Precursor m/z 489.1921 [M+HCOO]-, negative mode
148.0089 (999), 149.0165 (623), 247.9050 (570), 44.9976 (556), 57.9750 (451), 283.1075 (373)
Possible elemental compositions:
C21H28N6O3S (-1.0 ppm), C26H33FOS2 (-4.0 ppm), C19H33N4O4PS (-4.8 ppm); 89 CHNOPSFCl formulas within 5 ppm
Neutral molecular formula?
C21H28N6O3S
SMILES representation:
CCn1c(C2CCN(C(=O)c3sc(-n4cccc4)nc3C)CC2)nn(CCOC)c1=O
Instrument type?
Orbitrap ID-X
Which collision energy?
NCE 15/20/60 merged
